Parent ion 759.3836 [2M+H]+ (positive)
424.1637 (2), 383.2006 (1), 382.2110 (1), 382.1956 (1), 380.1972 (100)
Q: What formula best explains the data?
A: C22H25N3O3
Q: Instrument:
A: Bruker timsTOF Pro 2
Q: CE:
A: 20 eV
Q: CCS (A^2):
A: 288.3
